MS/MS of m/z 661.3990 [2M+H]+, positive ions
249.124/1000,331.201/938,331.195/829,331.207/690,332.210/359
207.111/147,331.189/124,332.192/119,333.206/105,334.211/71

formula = C19H26N2O3
smiles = CCN(C(=O)COc1ccc2c(c1)NC(=O)CC2)C1CCCCC1
instrument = Bruker timsTOF Pro 2
collision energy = 40 eV
ccs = 253.7
